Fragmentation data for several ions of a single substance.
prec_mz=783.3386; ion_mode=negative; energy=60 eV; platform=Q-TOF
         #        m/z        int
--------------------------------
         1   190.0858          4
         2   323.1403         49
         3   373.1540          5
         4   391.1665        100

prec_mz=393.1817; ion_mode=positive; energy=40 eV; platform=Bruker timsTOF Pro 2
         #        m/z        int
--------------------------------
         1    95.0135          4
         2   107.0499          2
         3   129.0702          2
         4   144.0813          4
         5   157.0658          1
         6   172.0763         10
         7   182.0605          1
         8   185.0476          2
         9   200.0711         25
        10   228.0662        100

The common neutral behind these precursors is 392.1729 from 783.3386 as [2M-H]-; 392.1744 from 393.1817 as [M+H]+.
1. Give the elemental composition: C23H24N2O4
2. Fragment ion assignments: from the [2M-H]- precursor, 391.1665 C23H23N2O4-, 373.1540 C23H21N2O3-, 323.1403 C19H19N2O3-, 190.0858 C11H12NO2-
3. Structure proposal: Cc1ccc(C(=O)Nc2cc(C(C)(C)C)ccc2O)cc1NC(=O)c1ccco1
